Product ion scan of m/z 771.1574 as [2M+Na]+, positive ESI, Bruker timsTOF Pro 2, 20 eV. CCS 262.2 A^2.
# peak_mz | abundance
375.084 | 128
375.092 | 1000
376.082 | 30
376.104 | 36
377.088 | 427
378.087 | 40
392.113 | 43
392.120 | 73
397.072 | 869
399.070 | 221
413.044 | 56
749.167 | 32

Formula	C19H16ClFN2O3
